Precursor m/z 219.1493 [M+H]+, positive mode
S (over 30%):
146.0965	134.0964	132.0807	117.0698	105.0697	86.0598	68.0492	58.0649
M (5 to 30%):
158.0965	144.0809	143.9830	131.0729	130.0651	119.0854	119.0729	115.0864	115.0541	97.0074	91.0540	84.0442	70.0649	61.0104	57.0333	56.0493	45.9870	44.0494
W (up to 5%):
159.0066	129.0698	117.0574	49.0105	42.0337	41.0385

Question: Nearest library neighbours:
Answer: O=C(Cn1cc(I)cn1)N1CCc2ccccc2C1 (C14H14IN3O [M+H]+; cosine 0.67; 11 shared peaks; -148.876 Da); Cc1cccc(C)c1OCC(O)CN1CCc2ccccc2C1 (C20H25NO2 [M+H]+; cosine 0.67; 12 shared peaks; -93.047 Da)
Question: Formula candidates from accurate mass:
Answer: C13H18N2O (+0.5 ppm), C10H19FN2O2 (-4.7 ppm)
Question: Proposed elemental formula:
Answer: C13H18N2O
Question: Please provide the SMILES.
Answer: OC1CNCC1N1CCc2ccccc2C1
Question: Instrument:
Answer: Orbitrap ID-X
Question: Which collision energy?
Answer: 60% (normalized)
